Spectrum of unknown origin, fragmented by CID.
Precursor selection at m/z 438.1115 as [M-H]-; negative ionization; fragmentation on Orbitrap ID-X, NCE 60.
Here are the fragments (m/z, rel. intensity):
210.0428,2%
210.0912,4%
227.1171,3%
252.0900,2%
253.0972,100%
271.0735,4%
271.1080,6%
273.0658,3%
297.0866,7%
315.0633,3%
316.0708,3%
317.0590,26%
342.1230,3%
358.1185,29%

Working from [M-H]-: M = 438.1115 + 1.0073 = 439.1188 Da.
Accurate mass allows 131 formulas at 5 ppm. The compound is C22H21N3O5S (-3.2 ppm, 14 rings plus double bonds).
Formulas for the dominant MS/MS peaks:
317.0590 C15H13N2O4S-, loss of C7H7NO
253.0972 C15H13N2O2-, loss of C7H7NO3S
Substructures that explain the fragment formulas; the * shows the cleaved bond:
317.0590 *S(=O)(=O)c1ccc2c(c1)C(=O)N(CCC)c1ncccc1O2
253.0972 *c1ccc2c(c1)C(=O)N(CCC)c1ncccc1O2
Hence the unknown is CCCN1C(=O)c2cc(S(=O)(=O)Nc3ccccc3OC)ccc2Oc2cccnc21, corresponding to C22H21N3O5S.
